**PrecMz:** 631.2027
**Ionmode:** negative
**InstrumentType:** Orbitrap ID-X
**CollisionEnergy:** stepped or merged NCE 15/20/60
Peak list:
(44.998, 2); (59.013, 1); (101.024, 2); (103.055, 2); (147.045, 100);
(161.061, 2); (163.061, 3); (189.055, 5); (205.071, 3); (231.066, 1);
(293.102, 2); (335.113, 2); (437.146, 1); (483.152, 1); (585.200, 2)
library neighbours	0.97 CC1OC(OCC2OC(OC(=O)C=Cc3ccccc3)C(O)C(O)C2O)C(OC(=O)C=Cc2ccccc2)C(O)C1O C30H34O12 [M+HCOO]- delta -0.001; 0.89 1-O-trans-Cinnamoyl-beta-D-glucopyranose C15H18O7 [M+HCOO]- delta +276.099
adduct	[M+HCOO]-
candidate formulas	C30H34O12 (-0.9 ppm), C26H45Cl2O6PS (-1.1 ppm), C18H33F6N8O3PS (+1.2 ppm); 349 CHNOPSFCl formulas within 5 ppm
formula	C30H34O12
precursor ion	C31H35O14-
rdbe	14
groups	ester; alcohol; glycoside; benzene ring
smiles	CC1OC(OCC2OC(OC(=O)C=Cc3ccccc3)C(O)C(O)C2O)C(O)C(OC(=O)C=Cc2ccccc2)C1O
